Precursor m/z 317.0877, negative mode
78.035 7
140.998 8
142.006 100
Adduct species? [M-H]-
So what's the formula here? C14H17ClF2N2O2
Major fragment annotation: 142.006 C6H5ClNO-, 78.035 C5H4N-
double_bond_equivalents: 6
Inferred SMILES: O=C(Nc1cccc(Cl)c1O)C1CCN(CC(F)F)CC1
MS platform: Bruker timsTOF Pro 2
Energy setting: 60 eV
Collision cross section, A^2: 175.9
